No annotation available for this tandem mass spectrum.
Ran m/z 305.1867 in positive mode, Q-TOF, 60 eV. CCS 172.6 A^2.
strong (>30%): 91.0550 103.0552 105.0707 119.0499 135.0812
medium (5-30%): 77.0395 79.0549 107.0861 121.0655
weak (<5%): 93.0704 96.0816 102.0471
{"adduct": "[M+H]+", "formula": "C17H24N2O3", "smiles": "COC(=O)C(c1ccccc1C)N1CCCC(CC(N)=O)C1"}
